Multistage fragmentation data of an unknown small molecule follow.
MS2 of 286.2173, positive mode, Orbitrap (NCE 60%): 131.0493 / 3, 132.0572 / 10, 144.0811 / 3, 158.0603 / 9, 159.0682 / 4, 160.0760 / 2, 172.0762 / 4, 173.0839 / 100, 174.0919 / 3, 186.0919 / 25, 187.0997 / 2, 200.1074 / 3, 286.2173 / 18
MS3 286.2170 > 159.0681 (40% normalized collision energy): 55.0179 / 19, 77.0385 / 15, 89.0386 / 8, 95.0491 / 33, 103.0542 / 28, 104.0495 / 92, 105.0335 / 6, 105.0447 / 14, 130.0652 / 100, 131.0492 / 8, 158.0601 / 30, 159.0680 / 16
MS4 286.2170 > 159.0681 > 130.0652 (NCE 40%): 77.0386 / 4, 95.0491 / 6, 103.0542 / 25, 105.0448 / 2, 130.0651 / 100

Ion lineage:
C19H28NO+ -(C9H19)-> C10H9NO+ -(CHO)-> C9H8N+
Which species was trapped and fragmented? [M+H]+. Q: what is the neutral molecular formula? C19H27NO. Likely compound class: Quinolines and derivatives / Quinolones and derivatives. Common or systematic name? 1-Methyl-2-nonylquinolin-4(1H)-one. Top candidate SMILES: c1ccc2c(=O)cc(CCCCCCCCC)n(C)c2c1.
